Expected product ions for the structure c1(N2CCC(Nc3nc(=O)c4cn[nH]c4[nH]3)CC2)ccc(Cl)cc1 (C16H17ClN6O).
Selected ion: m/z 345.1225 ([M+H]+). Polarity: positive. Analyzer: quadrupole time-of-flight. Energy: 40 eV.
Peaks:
- 194.0738 ; intensité 100 C11H13ClN+
- 140.0269 ; intensité 37 C7H7ClN+
- 166.0427 ; intensité 28 C9H9ClN+
- 138.0114 ; intensité 15 C7H5ClN+
- 179.0506 ; intensité 6
- 159.1048 ; intensité 6 C11H13N+
- 135.0308 ; intensité 5 C5H3N4O+
- 152.0573 ; intensité 4 C5H6N5O+
